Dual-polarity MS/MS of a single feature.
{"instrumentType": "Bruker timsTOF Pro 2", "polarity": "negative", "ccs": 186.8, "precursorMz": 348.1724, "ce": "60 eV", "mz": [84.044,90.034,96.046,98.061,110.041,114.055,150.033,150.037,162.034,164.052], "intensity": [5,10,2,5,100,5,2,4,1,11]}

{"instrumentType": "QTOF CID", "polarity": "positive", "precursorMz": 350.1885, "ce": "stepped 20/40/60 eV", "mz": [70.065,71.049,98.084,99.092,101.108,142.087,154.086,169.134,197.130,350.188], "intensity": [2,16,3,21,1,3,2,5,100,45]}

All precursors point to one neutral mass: 349.1797 from 348.1724 as [M-H]-; 349.1812 from 350.1885 as [M+H]+.
FORMULA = C18H24FN3O3
FRAGMENTS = from the [M-H]- precursor, 164.052 C9H7FNO-; 114.055 C5H8NO2-; 110.041 C6H5FN-; 98.061 C5H8NO-; 90.034 C6H4N-
SMILES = O=C(CCN1CCN(C(=O)C2CCCO2)CC1)Nc1cccc(F)c1
